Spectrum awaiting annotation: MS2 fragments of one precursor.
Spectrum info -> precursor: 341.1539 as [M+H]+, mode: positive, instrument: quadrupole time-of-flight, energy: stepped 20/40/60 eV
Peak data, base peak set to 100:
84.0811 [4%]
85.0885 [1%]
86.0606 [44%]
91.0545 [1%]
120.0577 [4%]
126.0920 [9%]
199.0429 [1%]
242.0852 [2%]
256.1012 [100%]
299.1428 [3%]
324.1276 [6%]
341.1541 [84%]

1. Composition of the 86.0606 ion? C4H8NO+
2. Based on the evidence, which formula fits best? C16H24N2O4S
3. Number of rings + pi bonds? 6
4. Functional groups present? lactam; tertiary amine; benzene ring
5. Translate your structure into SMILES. N1(CCOc2cccc(S(C)(=O)=O)c2)CCNC(=O)CC1(C)C
6. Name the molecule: 1-[2-(3-methanesulfonylphenoxy)ethyl]-7,7-dimethyl-1,4-diazepan-5-one
